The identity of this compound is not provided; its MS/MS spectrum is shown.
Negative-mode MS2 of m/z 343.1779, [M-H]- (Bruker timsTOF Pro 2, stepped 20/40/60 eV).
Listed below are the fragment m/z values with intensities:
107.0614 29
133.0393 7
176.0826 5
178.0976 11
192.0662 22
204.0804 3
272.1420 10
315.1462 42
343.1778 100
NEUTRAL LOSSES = C2H4 (ethylene) to 315.1462
FORMULA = C18H24N4O3
SMILES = CCN1C(=O)CC(C(=O)NCc2ccc(C)o2)C1c1nccn1CC
